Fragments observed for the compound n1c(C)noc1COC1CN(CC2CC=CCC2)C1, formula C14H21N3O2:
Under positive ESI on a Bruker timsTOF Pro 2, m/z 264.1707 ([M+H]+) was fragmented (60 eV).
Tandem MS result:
Major (30-100%) | 77.038, 67.054, 91.054, 95.086, 93.070
Moderate (5-30%) | 79.054, 65.038, 80.061, 68.049, 82.028
Minor (0-5%) | 69.045, 86.062, 80.049, 70.064, 98.060, 96.081
CCS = 164.2
